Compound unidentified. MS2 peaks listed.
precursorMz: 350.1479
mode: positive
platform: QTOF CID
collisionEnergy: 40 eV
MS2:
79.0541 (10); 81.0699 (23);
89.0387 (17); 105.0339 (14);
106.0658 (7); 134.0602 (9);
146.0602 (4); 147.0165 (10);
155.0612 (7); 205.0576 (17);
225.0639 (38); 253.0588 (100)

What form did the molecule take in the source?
[M+H]+
Formula:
C18H18F3N3O
Predicted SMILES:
n1(Cc2ccc(C(=O)N3CC4CC3(C)C4)cc2)ccc(C(F)(F)F)n1
